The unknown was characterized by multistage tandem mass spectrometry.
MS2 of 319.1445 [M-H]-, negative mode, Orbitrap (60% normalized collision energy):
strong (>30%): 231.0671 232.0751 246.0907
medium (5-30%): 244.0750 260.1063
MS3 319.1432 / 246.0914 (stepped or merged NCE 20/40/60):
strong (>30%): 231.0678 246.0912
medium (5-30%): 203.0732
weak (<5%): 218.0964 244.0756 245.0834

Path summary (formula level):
C20H19N2O2-, minus C3H7NO gives C17H12NO-
FORMULA: C20H20N2O2
SMILES: COc1cccc(-c2[nH]c3ccccc3c2C2CCC(=O)N2C)c1
